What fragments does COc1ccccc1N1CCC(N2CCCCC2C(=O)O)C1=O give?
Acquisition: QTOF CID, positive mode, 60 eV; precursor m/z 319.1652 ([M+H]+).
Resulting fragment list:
77.039 | 0.07 = C6H5+ / 82.066 | 0.18 = C5H8N+ / 83.074 | 0.09 = C5H9N+ / 84.081 | 0.14 = C5H10N+ / 110.097 | 0.14 = C7H12N+ / 112.113 | 0.13 = C7H14N+ / 118.066 | 0.10 = C8H8N+ / 119.073 | 0.08 = C8H9N+ / 120.045 | 1.00 = C7H6NO+ / 121.053 | 0.80 = C7H7NO+ / 130.066 | 0.36 = C9H8N+ / 134.061 | 0.12 = C8H8NO+ / 136.077 | 0.75 = C8H10NO+ / 146.061 | 0.21 = C9H8NO+ / 147.068 | 0.26 = C9H9NO+ / 162.092 | 0.16 = C10H12NO+
CCS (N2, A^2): 174.3
